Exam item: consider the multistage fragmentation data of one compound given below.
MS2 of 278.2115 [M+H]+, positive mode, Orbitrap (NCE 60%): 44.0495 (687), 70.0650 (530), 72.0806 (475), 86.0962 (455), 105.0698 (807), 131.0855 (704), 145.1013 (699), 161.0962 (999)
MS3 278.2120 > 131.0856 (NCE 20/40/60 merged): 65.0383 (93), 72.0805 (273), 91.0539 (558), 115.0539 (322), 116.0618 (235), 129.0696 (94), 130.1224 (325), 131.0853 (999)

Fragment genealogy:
C17H28NO2+ -(C7H17NO2)-> C10H11+
Q: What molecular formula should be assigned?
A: C17H27NO2
Q: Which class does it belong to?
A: Indanes
Q: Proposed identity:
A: Zenidolol
Q: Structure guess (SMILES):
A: N(C(C)C)C(C)C(O)COc1ccc(C)c2c1CCC2
